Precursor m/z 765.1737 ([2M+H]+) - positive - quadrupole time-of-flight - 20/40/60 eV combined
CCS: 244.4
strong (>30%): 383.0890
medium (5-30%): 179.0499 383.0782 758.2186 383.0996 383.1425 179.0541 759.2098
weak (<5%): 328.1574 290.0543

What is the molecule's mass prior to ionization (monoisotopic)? 382.0821
Elemental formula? C17H19FN2O3S2
Which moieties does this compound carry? amide; aniline nitrogen; sulfonamide; benzene ring; thiophene; aryl fluoride
Compound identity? N-(4-fluoro-3-methanesulfonamidophenyl)-5-methyl-4,5,6,7-tetrahydro-1-benzothiophene-2-carboxamide
Molecular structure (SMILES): CC1CCc2sc(C(=O)Nc3ccc(F)c(NS(C)(=O)=O)c3)cc2C1
